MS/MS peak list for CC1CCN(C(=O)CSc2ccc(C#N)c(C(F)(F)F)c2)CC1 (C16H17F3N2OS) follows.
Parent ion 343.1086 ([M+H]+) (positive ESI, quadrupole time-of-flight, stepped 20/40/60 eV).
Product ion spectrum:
343.1095 100
100.1125 64
84.0809 21
98.0968 17
126.0920 11
216.0093 11
196.0033 8
152.0314 5
141.1152 3
113.0837 3
323.1032 2
